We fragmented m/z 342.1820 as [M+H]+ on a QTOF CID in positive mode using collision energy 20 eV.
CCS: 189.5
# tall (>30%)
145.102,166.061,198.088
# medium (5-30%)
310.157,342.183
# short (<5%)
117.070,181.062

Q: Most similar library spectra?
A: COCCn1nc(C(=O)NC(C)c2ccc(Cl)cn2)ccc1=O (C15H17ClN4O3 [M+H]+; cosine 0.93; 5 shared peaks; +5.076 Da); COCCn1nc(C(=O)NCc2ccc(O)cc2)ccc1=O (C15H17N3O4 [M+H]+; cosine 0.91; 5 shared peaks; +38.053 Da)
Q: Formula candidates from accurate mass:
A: C19H23N3O3 (+2.3 ppm), C9H21F6N7 (-4.5 ppm), C14H29FNO5P (-5.9 ppm), C14H32ClN3S2 (+6.2 ppm), C16H27N3O3S (-7.6 ppm); 41 CHNOPSFCl formulas within 10 ppm
Q: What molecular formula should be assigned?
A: C19H23N3O3
Q: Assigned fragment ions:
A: 310.157 C18H20N3O2+, 198.088 C8H12N3O3+, 166.061 C7H8N3O2+, 145.102 C11H13+
Q: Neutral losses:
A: CH4O (methanol) to 310.157
Q: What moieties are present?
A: amide; methoxy; benzene ring
Q: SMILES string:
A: COCCn1nc(C(=O)NC2CCCCc3ccccc32)ccc1=O
